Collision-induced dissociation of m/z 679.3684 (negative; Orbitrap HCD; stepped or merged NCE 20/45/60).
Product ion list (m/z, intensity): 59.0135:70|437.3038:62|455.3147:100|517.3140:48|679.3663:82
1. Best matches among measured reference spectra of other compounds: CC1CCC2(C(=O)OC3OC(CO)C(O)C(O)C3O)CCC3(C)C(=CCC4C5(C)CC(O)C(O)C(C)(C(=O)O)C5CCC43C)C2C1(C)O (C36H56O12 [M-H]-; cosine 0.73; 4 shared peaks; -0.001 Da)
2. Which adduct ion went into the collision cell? [M-H]-
3. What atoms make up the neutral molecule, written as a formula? C36H56O12
4. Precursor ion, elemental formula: C36H55O12-
5. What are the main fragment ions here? 517.3140 C30H45O7-, 455.3147 C29H43O4-, 437.3038 C29H41O3-, 59.0135 C2H3O2-
6. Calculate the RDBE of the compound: 9
7. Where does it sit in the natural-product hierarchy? Terpenoids; Triterpenoids; Oleanane triterpenoids
8. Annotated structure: C1C(O)C(O)C(C)(C(=O)O)C2CCC3(C)C(CC=C4C5C(O)C(C)(C)CCC5(C(=O)OC5OC(CO)C(O)C(O)C5O)CCC43C)C12C
9. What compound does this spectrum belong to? Bartogenic acid 28-O-b-D-glucopyranosyl
10. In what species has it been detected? Quercus robur, Barringtonia acutangula
